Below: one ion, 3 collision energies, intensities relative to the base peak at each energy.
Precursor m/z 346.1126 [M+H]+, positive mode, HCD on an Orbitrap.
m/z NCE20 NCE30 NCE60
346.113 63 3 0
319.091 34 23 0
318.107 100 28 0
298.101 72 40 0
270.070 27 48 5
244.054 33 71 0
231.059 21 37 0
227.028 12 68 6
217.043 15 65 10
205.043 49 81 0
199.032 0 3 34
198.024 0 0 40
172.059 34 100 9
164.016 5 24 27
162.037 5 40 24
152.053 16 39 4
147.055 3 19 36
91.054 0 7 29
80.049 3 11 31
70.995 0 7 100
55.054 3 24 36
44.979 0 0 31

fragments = 205.043 C10H9N2OS+, 162.037 C9H8NS+, 55.054 C4H7+
formula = C16H16FN5OS
smiles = NC(=O)c1cccc(-c2nc(-c3cn(CCCCF)nn3)cs2)c1
name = 3-{4-[1-(4-fluorobutyl)-1H-1,2,3-triazol-4-yl]-1,3-thiazol-2-yl}benzamide
